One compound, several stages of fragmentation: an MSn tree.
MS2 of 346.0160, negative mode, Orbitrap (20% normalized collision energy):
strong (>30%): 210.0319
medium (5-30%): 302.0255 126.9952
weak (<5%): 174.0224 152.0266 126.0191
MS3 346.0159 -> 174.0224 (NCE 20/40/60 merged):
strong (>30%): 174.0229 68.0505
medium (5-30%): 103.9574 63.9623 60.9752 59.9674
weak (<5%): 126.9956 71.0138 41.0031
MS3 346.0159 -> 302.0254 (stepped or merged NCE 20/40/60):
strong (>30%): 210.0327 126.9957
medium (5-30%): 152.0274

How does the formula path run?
C13H13ClNO6S- -(C7H5ClO3)-> C6H8NO3S-
C13H13ClNO6S- -(CO2)-> C12H13ClNO4S-
adduct: [M-H]-
formula: C13H14ClNO6S
smiles: O=C(O)C1CS(=O)(=O)CCN1C(=O)COc1ccccc1Cl
